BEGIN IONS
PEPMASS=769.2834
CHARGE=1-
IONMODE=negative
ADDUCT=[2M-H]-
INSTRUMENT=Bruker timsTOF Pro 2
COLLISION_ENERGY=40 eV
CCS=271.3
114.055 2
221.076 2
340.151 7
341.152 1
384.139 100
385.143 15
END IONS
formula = C20H23N3O3S
fragments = 384.139 C20H22N3O3S-
smiles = O=C(O)C1CCN(C(=O)C2CN(Cc3ccccc3)CC2c2nccs2)C1
